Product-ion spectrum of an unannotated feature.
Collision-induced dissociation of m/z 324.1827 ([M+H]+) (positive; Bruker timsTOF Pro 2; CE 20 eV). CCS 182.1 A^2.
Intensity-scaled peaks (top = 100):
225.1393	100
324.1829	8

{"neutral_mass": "323.1746", "precursor_ion": "C18H22N5O+", "fragments": "225.1393 C15H17N2+", "formula": "C18H21N5O", "rdbe": "11", "groups": "tertiary amine; nitrile; benzene ring; pyrrolidine", "smiles": "Cn1c(C2C(C3CC3)CCN2Cc2ccc(C#N)cc2)n[nH]c1=O"}
